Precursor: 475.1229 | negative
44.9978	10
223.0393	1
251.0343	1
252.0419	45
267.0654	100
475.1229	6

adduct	[M+HCOO]-
neutral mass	430.1264
formula	C22H22O9
fragments	267.0654 C16H11O4-; 252.0419 C15H8O4-; 44.9978 CHO2-
class	Isoflavonoids / Isoflavonoid O-glycosides
np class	Shikimates and Phenylpropanoids; Isoflavonoids
groups	alcohol, methoxy, glycoside, benzene ring
smiles	COc1ccc(-c2coc3cc(OC4OC(CO)C(O)C(O)C4O)ccc3c2=O)cc1
name	Ononin
reported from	Trifolium pratense, Glycyrrhiza uralensis and others
instrument	Orbitrap ID-X
collision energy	NCE 15/20/60 merged
